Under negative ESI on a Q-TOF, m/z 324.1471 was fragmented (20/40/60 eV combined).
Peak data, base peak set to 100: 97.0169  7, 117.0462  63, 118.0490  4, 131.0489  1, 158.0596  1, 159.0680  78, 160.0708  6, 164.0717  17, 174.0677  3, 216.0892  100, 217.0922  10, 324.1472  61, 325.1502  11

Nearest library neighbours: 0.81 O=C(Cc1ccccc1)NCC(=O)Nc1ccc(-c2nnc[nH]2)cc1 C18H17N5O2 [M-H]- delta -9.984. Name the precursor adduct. [M-H]-. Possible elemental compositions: C17H19N5O2 (+1.5 ppm), C14H23ClF3N3 (+3.4 ppm), C10H24N5O5P (+8.8 ppm), C17H24FNO2S (+9.8 ppm); 31 CHNOPSFCl formulas within 10 ppm. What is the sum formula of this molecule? C17H19N5O2. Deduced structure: O=C(CC1C=CCC1)NCC(=O)Nc1ccc(-n2cncn2)cc1.
